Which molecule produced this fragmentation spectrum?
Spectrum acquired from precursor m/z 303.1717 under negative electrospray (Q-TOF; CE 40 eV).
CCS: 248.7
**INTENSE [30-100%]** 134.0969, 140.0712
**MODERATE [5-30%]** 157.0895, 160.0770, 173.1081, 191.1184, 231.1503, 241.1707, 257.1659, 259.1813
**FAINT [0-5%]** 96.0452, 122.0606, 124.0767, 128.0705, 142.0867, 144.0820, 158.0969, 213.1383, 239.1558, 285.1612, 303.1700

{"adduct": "[M-H]-", "formula": "C17H24N2O3", "name": "2-methyl-1-{[(2,4,6-trimethylphenyl)carbamoyl]methyl}pyrrolidine-2-carboxylic acid", "smiles": "Cc1cc(C)c(NC(=O)CN2CCCC2(C)C(=O)O)c(C)c1"}
